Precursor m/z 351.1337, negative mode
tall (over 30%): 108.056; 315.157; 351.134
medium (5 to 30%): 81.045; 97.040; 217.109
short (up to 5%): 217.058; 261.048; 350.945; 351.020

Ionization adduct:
[M+Cl]-
Candidate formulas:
C15H20N6O2 (-1.5 ppm), C14H24N2O6 (+2.7 ppm), C10H23F3N6S (-4.4 ppm); 15 CHNOPSFCl formulas within 5 ppm
What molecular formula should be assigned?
C15H20N6O2
Determine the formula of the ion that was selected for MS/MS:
C15H20ClN6O2-
Neutral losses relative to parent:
ClH (hydrogen chloride) to 315.157
Sum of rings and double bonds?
9
What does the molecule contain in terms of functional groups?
urea, pyrazole, pyrimidine
Proposed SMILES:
Cc1ncc(NC(=O)NC2CCCC2Oc2cnn(C)c2)cn1
Known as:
rac-3-[(1R,2S)-2-[(1-methyl-1H-pyrazol-4-yl)oxy]cyclopentyl]-1-(2-methylpyrimidin-5-yl)urea
Instrument:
Orbitrap ID-X
CE:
stepped or merged NCE 15/20/60
